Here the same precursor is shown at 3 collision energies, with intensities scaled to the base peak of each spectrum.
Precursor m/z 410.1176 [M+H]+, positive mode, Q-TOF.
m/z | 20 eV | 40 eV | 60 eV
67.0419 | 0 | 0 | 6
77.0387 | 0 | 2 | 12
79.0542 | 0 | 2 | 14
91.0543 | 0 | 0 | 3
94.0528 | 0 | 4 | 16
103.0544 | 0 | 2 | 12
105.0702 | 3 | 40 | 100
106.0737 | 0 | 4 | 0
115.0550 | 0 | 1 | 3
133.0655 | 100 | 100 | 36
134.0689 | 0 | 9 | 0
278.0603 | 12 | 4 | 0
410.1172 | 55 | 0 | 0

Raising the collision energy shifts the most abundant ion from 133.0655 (C9H9O+) to 105.0702 (C8H9+).
Question: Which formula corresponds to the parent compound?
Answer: C21H19N3O4S
Question: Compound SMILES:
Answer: O=C(NC1CCOc2ccccc21)c1ccc(S(=O)(=O)Nc2ccncc2)cc1
